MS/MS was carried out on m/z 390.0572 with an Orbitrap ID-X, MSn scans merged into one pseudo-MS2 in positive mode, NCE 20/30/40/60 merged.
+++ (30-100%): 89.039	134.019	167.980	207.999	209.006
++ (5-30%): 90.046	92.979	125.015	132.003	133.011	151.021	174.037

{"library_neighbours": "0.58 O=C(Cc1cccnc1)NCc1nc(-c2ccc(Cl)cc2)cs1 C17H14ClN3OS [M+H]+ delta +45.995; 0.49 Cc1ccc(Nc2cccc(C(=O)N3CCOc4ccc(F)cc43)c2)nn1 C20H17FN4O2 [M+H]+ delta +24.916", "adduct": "[M+H]+", "formula": "C19H16ClNO4S", "fragments": "207.999 C10H7ClNS+; 174.037 C10H8NS+; 125.015 C7H6Cl+; 90.046 C7H6+; 89.039 C7H5+", "diagnostic_ions": "125.015 = chlorobenzyl", "rdbe": "12", "smiles": "Clc1ccccc1-c1csc(COc2ccc(OCC(=O)O)c(C)c2)n1"}
